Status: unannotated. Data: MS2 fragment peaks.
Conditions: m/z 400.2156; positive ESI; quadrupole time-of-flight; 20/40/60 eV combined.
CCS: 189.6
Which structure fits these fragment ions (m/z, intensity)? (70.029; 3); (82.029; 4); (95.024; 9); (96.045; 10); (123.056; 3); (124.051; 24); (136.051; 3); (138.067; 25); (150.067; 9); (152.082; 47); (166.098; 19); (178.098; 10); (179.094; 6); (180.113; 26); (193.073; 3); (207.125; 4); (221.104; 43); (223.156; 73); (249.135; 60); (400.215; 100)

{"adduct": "[M+H]+", "neutral_mass": "399.2071", "precursor_ion": "C21H27FN5O2+", "fragments": "249.135 C12H17N4O2+, 221.104 C10H13N4O2+, 180.113 C9H14N3O+, 166.098 C8H12N3O+, 138.067 C6H8N3O+, 124.051 C5H6N3O+, 96.045 C5H6NO+, 95.024 C4H3N2O+", "formula": "C21H26FN5O2", "rdbe": "11", "groups": "aniline nitrogen, urea, benzene ring, pyrimidine, aryl fluoride", "smiles": "CCOc1ccnc(N2CCCN(C(=O)NC3CC3c3cccc(F)c3)CC2)n1"}
